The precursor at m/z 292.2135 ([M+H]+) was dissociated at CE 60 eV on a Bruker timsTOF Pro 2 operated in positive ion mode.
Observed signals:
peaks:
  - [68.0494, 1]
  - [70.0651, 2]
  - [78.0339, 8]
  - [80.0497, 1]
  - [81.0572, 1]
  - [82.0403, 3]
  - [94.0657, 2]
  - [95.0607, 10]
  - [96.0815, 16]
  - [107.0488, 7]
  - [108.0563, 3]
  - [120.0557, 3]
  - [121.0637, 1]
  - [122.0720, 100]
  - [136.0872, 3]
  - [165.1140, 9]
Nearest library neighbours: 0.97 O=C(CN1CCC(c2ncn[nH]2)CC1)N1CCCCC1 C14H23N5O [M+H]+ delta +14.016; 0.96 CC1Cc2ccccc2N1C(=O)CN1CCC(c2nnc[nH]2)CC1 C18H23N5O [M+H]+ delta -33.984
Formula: C15H25N5O
Precursor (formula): C15H26N5O+
For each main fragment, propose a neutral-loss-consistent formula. 165.1140 C8H13N4+, 122.0720 C6H8N3+, 96.0815 C6H10N+, 95.0607 C5H7N2+, 78.0339 C5H4N+
Translate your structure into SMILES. CC1CCCCN1C(=O)CN1CCC(c2nnc[nH]2)CC1
